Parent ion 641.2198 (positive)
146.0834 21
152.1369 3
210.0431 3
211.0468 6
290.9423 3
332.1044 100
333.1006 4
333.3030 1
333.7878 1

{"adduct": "[2M+Na]+", "formula": "C14H19N3O3S", "rdbe": "7", "smiles": "CCC(C)n1cnc(S(=O)(=O)Nc2ccc(C)c(O)c2)c1", "instrument": "Bruker timsTOF Pro 2", "collision_energy": "60 eV", "ccs": "246.6"}
